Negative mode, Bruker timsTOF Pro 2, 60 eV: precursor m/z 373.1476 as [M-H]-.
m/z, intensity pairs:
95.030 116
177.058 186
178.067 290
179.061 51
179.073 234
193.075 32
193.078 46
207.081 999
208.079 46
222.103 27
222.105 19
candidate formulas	C19H28F2OS2 (-0.2 ppm), C22H19FN4O (+1.6 ppm), C10H22F3N8O2P (-1.8 ppm); 97 CHNOPSFCl formulas within 10 ppm
formula	C22H19FN4O
precursor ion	C22H18FN4O-
smiles	c1cc(CNC(=O)c2cc(-c3ccccc3)nc3c2c(C)nn3C)ccc1F
